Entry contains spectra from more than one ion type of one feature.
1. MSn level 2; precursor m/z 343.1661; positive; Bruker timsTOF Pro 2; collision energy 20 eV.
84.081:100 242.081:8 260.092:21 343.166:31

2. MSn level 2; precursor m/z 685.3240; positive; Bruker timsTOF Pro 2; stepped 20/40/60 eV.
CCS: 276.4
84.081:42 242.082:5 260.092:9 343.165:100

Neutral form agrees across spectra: 342.1588 from 343.1661 as [M+H]+; 342.1584 from 685.3240 as [2M+H]+.
{"formula": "C19H22N2O4", "fragments": "from the [2M+H]+ precursor, 343.165 C19H23N2O4+; 260.092 C14H14NO4+; 242.082 C14H12NO3+; 84.081 C5H10N+", "smiles": "c1(CC)ccc(C(=O)Nc2cccc(C(=O)OC3CCNCC3)c2)o1"}
